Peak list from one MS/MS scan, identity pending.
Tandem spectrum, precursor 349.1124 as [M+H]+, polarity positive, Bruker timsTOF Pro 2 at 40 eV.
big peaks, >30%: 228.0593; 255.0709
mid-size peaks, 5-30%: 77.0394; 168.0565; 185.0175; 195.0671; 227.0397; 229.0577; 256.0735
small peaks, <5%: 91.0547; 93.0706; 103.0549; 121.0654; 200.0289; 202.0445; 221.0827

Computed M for [M+H]+: 349.1124 - 1.0073 = 348.1051
Entry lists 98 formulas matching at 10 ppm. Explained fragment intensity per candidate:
C19H16N4OS +1.8 ppm, 100%
C14H11F3N8 -2.2 ppm, 100%
C17H21N2O2PS -2.9 ppm, 100%
C17H18FN2O3P +3.5 ppm, 100%
The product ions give C19H16N4OS and C14H11F3N8 the same support; formula: C19H16N4OS (+1.8 ppm, RDBE 14).
Top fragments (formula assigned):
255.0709 C13H11N4S+, loss of C6H6O
227.0397 C11H7N4S+, loss of C8H10O
195.0671 C11H7N4+, loss of C8H10OS
121.0654 C8H9O+, loss of C11H8N4S
93.0706 C7H9+, loss of C12H8N4OS
91.0547 C7H7+, loss of C12H10N4OS
77.0394 C6H5+, loss of C13H12N4OS; phenyl
Record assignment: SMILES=c1ccc(OCCSc2ncnc3c2cnn3-c2ccccc2)cc1; formula=C19H16N4OS
Heads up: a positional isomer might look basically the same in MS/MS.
